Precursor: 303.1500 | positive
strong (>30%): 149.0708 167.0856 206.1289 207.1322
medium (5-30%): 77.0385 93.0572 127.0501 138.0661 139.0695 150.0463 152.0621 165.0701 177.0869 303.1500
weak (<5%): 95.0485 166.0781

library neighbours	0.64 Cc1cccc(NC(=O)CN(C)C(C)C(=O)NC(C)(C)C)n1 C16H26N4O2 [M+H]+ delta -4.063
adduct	[M+H-H2O]+
formula	C20H20N2O2
precursor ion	C20H19N2O+
fragments	167.0856 C13H11+; 165.0701 C13H9+; 152.0621 C12H8+; 149.0708 C8H9N2O+; 77.0385 C6H5+
groups	alcohol, urea, benzene ring
smiles	O=C(NCCC(O)c1cccc2ccccc12)Nc1ccccc1
instrument	Orbitrap ID-X, MSn scans merged into one pseudo-MS2
collision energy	stepped or merged NCE 15/20/40/60
